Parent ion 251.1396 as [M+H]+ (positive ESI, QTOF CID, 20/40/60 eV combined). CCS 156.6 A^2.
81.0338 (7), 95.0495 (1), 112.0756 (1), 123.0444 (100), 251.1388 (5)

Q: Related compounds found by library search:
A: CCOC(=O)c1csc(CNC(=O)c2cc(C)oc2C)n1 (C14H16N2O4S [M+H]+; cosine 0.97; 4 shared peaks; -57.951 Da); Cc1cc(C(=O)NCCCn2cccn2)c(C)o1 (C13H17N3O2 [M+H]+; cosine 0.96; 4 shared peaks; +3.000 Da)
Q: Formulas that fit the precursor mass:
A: C10H19FN2O4 (-2.2 ppm), C13H18N2O3 (+2.3 ppm), C12H23ClO3 (-5.0 ppm), C8H19ClN6O (+5.7 ppm), C7H19N6O2P (+6.4 ppm); 10 CHNOPSFCl formulas within 10 ppm
Q: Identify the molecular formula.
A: C13H18N2O3
Q: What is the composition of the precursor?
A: C13H19N2O3+
Q: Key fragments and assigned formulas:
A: 123.0444 C7H7O2+; 81.0338 C5H5O+
Q: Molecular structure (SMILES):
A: Cc1cc(C(=O)N2CCC(C(N)=O)CC2)c(C)o1
Q: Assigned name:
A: 1-(2,5-dimethylfuran-3-carbonyl)piperidine-4-carboxamide
